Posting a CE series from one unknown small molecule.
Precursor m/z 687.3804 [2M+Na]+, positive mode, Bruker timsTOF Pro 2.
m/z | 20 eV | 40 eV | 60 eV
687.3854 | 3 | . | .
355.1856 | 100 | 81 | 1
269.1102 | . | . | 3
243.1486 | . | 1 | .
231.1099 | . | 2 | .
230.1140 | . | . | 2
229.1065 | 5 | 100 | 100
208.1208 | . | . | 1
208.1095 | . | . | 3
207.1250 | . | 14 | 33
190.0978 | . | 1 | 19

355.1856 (C16H24N6NaO2+) dominates at low energy and 229.1065 (C10H14N4NaO+) at high energy.
Fragments	355.1856 C16H24N6NaO2+; 229.1065 C10H14N4NaO+; 207.1250 C10H15N4O+; 190.0978 C10H12N3O+
Formula	C16H24N6O2
Smiles	CC(C)(C)c1nc(CN2CCCC(c3cc(C(N)=O)[nH]n3)C2)no1
